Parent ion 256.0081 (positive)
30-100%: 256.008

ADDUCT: [M+H]+
NEUTRAL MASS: 255.0007
FORMULA: C9H10BrN3O
PRECURSOR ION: C9H11BrN3O+
RDBE: 6
INSTRUMENT: Orbitrap ID-X
COLLISION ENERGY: 20% (normalized)
